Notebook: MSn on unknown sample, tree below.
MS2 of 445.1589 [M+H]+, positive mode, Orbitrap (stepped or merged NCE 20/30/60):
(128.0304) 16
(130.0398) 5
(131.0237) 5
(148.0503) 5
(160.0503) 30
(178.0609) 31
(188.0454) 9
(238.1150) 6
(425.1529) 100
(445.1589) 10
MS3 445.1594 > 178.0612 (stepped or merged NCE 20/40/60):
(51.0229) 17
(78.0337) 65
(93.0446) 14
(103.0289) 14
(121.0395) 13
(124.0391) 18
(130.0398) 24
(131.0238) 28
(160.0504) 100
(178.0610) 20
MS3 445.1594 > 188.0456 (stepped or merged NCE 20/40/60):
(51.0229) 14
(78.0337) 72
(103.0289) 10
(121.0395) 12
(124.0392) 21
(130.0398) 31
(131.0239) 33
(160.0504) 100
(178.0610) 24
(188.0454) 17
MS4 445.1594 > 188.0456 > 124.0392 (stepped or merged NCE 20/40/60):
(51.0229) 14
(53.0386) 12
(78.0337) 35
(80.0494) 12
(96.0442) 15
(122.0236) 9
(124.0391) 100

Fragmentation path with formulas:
C21H20F3N6O2+ -(C12H14F3N3)-> C9H6N3O2+
{"formula": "C21H19F3N6O2", "smiles": "O=C(Cn1cnc2ncccc2c1=O)N1CC2CN(c3ccc(C(F)(F)F)cn3)CC2C1"}
